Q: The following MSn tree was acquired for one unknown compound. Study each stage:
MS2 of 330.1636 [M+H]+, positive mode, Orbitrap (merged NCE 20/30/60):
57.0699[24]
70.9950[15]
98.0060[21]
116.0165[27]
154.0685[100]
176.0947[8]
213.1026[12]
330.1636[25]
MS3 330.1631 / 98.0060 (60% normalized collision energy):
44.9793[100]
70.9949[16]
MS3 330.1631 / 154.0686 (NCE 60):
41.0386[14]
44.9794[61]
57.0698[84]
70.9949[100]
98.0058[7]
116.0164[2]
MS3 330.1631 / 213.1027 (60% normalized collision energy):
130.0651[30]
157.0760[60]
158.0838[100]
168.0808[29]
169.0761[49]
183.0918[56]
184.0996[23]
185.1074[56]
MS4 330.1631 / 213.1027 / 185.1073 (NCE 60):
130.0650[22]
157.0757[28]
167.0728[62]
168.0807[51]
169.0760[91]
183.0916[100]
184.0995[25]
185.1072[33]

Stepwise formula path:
C18H24N3OS+, minus C14H20N2O gives C4H4NS+
C18H24N3OS+, minus C10H12N2O gives C8H12NS+
Q: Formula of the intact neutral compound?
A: C18H23N3OS
Q: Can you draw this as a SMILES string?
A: CC(C)(C)c1nc(CNc2ccc3c(c2)CCCC(=O)N3)cs1
